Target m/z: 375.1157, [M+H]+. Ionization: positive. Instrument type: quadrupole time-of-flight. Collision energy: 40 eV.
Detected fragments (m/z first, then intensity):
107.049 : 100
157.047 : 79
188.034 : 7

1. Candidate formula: C19H16F2N2O4
2. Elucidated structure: CN(Cc1ccc(OC(F)F)cc1)C(=O)c1ccc2c(c1)C(=O)N(C)C2=O
